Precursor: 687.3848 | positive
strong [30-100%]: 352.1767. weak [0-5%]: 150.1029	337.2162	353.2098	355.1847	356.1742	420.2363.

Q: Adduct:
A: [2M+H]+
Q: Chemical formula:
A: C19H25N3O3
Q: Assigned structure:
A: CN1CCC(=O)Nc2cc(C(=O)N3CCC4OCCCC4C3)ccc21
Q: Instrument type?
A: Bruker timsTOF Pro 2
Q: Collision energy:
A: 40 eV
Q: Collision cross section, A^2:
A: 254.1
